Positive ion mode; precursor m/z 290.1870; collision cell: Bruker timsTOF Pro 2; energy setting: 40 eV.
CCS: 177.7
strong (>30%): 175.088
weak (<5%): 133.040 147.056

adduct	[M+H]+
formula	C16H23N3O2
fragments	175.088 C10H11N2O+, 147.056 C8H7N2O+
rdbe	7
groups	urea; pyridine; pyrrolidine
smiles	CCOC1CCN(C(=O)Nc2cnc3c(c2)CCCC3)C1
